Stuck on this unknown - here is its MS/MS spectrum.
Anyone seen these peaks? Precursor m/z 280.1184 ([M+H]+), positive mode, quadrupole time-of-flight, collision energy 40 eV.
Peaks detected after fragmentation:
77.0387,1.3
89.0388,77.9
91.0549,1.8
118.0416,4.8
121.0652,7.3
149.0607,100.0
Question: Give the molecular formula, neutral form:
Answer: C14H17NO5
Question: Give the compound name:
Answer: 4-[4-(methoxymethyl)benzoyl]morpholine-2-carboxylic acid
Question: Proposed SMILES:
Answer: COCc1ccc(C(=O)N2CCOC(C(=O)O)C2)cc1
